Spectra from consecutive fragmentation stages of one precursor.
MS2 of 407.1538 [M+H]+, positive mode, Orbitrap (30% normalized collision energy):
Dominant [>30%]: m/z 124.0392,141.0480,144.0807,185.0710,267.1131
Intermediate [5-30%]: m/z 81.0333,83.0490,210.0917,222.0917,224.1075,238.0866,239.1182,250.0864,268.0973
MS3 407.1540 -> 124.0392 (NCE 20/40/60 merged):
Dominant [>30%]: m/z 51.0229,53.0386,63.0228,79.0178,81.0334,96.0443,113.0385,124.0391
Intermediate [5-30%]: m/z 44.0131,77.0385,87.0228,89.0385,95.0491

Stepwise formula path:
C22H23N4O2S+ -(C16H17N3S)-> C6H6NO2+
Neutral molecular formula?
C22H22N4O2S
Elucidated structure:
Cc1cc(C)nc(SCc2ccc(C(=O)NCCc3c[nH]c4ccccc34)o2)n1
